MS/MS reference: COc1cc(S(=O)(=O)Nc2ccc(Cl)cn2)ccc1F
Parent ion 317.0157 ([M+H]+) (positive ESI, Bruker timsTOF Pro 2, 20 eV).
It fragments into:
# S [> 30 %]
189.002,251.039,317.016
# M [5–30 %]
125.041,128.015,141.036
# W [≤ 5 %]
153.046,190.970,299.005
